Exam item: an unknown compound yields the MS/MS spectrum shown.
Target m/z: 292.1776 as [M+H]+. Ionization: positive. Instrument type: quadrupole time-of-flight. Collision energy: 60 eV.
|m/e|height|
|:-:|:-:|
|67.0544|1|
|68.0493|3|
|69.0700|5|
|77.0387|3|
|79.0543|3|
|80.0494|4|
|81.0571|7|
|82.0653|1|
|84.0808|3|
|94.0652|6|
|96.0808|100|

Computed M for [M+H]+: 292.1776 - 1.0073 = 291.1703
Taking C14H21N5O2 from the 10 candidates at 10 ppm (+2.7 ppm error, RDBE 7).
So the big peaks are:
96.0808 C6H10N+, loss of C8H12N4O2
94.0652 C6H8N+, loss of C8H14N4O2
81.0571 C5H7N+, loss of C9H15N4O2
80.0494 C5H6N+, loss of C9H16N4O2
69.0700 C5H9+, loss of C9H13N5O2
Observed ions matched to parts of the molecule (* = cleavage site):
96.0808 *CC1CCCN1C*
94.0652 *CC1CCCN1C*
We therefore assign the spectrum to COCCc1noc(CN2CCCC2Cn2cccn2)n1, a compound of formula C14H21N5O2.
